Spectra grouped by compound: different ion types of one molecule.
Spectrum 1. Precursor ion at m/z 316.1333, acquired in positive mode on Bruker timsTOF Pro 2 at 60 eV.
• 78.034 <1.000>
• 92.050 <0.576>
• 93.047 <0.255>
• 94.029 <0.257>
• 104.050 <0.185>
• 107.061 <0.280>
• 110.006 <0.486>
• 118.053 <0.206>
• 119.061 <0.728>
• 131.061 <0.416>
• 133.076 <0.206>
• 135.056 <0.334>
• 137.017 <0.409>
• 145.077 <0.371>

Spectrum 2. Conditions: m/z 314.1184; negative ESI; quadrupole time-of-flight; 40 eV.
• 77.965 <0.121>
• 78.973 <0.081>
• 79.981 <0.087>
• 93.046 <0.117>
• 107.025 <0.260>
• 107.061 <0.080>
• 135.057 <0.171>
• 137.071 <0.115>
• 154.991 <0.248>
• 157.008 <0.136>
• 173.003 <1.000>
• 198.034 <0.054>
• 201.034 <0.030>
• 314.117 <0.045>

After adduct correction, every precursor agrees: 315.1260 from 316.1333 as [M+H]+; 315.1257 from 314.1184 as [M-H]-.
1. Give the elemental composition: C13H21N3O4S
2. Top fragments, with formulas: from the [M-H]- precursor, 157.008 C5H5N2O2S-; 154.991 C5H3N2O2S-; 135.057 C7H7N2O-; 93.046 C5H5N2-; 77.965 NO2S-
3. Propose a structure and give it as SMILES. CC(C)OCC1CN(c2ncccc2S(N)(=O)=O)CCO1
